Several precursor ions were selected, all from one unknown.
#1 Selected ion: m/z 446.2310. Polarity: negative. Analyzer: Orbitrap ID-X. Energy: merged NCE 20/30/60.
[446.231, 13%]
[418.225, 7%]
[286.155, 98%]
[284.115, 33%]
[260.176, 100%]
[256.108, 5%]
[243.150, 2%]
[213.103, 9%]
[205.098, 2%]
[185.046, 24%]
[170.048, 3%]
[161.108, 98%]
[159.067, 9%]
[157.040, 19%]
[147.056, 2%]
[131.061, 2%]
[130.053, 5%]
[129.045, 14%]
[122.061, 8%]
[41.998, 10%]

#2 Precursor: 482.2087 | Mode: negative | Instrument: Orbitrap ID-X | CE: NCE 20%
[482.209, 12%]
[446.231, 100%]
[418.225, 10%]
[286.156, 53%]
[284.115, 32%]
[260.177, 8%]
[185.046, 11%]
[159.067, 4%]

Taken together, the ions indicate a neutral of 447.2383 from 446.2310 as [M-H]-, 447.2393 from 482.2087 as [M+Cl]-.
- What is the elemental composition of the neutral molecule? C24H29N7O2
- Fragment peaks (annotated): from the [M+Cl]- precursor, 446.231 C24H28N7O2-, 286.156 C16H20N3O2-, 284.115 C14H14N5O2-, 260.177 C15H22N3O-, 185.046 C9H5N4O-
- Which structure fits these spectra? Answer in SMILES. CCCC(NC(=O)Cc1ccc(-n2cnnn2)cc1)C(=O)Nc1cccc(N2CCCC2)c1
